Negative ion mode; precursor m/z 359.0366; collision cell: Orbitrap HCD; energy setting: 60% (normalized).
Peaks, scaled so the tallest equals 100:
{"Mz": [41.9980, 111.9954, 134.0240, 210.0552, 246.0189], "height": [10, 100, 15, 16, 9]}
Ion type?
[M+Cl]-
Write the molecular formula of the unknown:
C18H13ClN2O2
Characteristic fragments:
41.9980 = cyanate
Unsaturation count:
13
Assigned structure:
O=C(Nc1ccc(Oc2ccccc2)cc1)c1ccnc(Cl)c1
